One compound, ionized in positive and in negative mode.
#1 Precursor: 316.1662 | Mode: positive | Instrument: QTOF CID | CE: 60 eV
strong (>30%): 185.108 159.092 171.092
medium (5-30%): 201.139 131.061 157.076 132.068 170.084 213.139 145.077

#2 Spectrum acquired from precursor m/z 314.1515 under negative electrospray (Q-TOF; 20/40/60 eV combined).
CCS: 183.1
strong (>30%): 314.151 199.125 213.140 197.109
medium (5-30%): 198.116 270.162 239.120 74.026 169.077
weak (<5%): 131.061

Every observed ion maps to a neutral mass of 315.1589 from 316.1662 as [M+H]+, 315.1588 from 314.1515 as [M-H]-.
Q: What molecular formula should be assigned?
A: C17H21N3O3
Q: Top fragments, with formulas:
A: from the [M-H]- precursor, 270.162 C16H20N3O-, 213.140 C14H17N2-, 199.125 C13H15N2-, 198.116 C13H14N2-, 197.109 C13H13N2-
Q: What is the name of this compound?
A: 2-[2-(2-cyclohexyl-1H-1,3-benzodiazol-1-yl)acetamido]acetic acid
Q: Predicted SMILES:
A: O=C(O)CNC(=O)Cn1c(C2CCCCC2)nc2ccccc21
